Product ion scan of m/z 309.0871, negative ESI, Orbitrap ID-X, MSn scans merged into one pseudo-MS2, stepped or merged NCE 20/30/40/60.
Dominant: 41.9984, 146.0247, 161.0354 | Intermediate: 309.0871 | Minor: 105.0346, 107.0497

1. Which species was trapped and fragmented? [M-H]-
2. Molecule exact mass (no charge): 310.0954
3. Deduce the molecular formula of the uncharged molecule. C17H14N2O4
4. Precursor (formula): C17H13N2O4-
5. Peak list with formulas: 161.0354 C8H5N2O2-, 146.0247 C8H4NO2-, 41.9984 CNO-
6. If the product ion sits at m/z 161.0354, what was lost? C9H8O2
7. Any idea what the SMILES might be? O=C(COc1ccccc1C)NN1C(=O)c2ccccc2C1=O
